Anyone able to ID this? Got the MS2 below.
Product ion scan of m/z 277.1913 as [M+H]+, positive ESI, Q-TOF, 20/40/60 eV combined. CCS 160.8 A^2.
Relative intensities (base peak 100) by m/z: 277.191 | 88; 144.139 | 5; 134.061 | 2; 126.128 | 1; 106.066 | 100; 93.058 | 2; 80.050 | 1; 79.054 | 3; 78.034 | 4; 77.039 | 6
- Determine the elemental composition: C16H24N2O2
- Top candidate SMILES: O=C(CCc1ccncc1)N1CCCC(CCO)CC1
